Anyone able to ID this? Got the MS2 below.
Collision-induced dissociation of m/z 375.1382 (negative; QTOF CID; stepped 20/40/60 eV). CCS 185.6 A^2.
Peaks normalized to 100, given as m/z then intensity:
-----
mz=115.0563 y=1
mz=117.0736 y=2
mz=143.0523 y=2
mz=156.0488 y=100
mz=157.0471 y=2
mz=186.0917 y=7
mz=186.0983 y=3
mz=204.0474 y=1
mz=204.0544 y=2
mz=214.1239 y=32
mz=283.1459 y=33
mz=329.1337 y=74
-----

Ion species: [M+HCOO]-. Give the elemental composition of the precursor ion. C19H23N2O4S-. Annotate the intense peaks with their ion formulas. 329.1337 C18H21N2O2S-, 283.1459 C17H19N2O2-, 186.0917 C12H12NO-, 156.0488 C7H10NOS-. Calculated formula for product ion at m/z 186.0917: C12H12NO-. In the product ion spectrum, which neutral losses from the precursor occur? CH2O2 (formic acid from the adduct) to 329.1337. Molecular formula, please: C18H22N2O2S. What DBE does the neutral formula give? 9. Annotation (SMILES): O=C(NCC1CC1)C1CSCN1C(=O)C1CC1c1ccccc1. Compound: N-(cyclopropylmethyl)-3-(2-phenylcyclopropanecarbonyl)-1,3-thiazolidine-4-carboxamide.
